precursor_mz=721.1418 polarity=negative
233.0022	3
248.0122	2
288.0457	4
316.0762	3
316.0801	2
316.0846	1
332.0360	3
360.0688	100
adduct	[2M-H]-
formula	C15H20ClNO5S
fragments	360.0688 C15H19ClNO5S-
groups	carboxylic acid, sulfonamide, benzene ring, piperidine, aryl chloride
smiles	C(C)Oc1cc(C)c(Cl)cc1S(=O)(=O)N1CCC(C(=O)O)CC1
name	1-(5-chloro-2-ethoxy-4-methylbenzenesulfonyl)piperidine-4-carboxylic acid
instrument	Bruker timsTOF Pro 2
collision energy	40 eV
ccs	243.6
